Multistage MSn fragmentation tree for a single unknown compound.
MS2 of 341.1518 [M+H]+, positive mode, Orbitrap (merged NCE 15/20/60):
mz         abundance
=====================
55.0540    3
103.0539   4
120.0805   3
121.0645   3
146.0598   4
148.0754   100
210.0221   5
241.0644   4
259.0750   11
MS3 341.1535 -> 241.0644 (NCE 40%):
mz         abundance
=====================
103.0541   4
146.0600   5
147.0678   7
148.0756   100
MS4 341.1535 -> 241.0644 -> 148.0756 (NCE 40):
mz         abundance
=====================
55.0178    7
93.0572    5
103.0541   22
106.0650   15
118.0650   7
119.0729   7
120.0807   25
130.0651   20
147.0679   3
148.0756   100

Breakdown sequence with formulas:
C16H25N2O4S+ -(C6H12O)-> C10H13N2O3S+ -(CH3NO2S)-> C9H10NO+
Chemical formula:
C16H24N2O4S
Can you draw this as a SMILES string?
CN(C1CCCCC1)S(=O)(=O)Nc1cccc(CCC(=O)O)c1
